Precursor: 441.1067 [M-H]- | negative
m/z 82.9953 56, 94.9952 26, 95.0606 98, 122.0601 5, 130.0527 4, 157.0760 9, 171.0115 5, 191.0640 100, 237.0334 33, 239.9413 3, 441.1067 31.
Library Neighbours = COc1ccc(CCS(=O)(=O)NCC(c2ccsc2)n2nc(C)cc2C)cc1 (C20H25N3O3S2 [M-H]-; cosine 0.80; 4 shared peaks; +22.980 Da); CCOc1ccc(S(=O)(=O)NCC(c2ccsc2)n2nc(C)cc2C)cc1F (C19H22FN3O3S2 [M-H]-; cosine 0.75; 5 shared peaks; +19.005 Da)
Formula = C21H22N4O3S2
Smiles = Cc1cc(C)n(C(CNS(=O)(=O)c2ccc(-c3coc(C)n3)cc2)c2cccs2)n1
Instrument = Orbitrap ID-X
Collision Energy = NCE 20/30/60 merged
